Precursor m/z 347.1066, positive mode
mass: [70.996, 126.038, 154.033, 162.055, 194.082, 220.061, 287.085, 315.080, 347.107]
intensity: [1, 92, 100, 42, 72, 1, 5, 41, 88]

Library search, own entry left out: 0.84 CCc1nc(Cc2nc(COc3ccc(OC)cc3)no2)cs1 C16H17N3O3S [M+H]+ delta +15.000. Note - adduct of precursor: [M+H]+. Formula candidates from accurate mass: C17H15F5O2 (+0.3 ppm), C11H24Cl2N4O2S (-1.1 ppm), C17H18N2O4S (+1.7 ppm), C18H19O5P (+6.7 ppm); 93 CHNOPSFCl formulas within 10 ppm. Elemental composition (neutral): C17H18N2O4S. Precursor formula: C17H19N2O4S+. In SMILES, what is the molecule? CCc1nc(CC(=O)N2CCOc3c(C(=O)OC)cccc32)cs1. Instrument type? Bruker timsTOF Pro 2. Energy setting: 20 eV. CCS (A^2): 185.8.
